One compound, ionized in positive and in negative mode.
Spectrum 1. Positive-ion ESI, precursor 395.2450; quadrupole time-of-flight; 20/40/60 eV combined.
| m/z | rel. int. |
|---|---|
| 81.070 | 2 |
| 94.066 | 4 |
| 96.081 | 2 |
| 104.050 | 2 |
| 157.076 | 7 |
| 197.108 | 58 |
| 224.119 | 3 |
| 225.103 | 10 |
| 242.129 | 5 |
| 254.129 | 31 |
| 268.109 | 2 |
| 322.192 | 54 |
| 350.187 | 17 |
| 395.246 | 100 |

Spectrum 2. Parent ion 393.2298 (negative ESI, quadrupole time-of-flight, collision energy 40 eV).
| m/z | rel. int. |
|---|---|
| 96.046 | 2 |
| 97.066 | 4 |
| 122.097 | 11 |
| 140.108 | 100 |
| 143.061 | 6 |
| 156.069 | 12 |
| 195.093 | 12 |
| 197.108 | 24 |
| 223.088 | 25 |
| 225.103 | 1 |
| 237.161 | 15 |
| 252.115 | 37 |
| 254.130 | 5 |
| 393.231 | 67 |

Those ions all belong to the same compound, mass 394.2377 from 395.2450 as [M+H]+, 394.2371 from 393.2298 as [M-H]-.
FORMULA: C23H30N4O2
FRAGMENTS: from the [M+H]+ precursor, 350.187 C21H24N3O2+; 322.192 C20H24N3O+; 254.129 C15H16N3O+; 225.103 C14H13N2O+; 197.108 C13H13N2+
SMILES: CN(C)C(=O)C1(CNC(=O)C2CCn3c(cnc3-c3ccccc3)C2)CCCC1
